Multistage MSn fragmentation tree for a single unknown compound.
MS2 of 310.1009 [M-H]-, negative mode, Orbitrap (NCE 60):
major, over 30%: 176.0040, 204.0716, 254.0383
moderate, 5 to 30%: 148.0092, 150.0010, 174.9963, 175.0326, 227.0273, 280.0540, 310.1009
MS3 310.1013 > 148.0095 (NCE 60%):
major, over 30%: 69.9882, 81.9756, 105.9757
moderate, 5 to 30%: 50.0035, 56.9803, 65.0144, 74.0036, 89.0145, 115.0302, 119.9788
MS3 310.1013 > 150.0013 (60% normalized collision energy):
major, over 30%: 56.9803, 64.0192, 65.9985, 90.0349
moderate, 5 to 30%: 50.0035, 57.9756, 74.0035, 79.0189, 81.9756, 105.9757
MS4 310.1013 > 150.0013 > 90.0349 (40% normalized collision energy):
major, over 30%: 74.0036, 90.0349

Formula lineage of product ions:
C17H16N3OS- -(C10H12NO)-> C7H4N2S-
Which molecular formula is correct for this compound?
C17H17N3OS
Connectivity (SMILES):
C(#N)c1c(NC(=O)c2ccncc2)sc2c1CCC(CC)C2
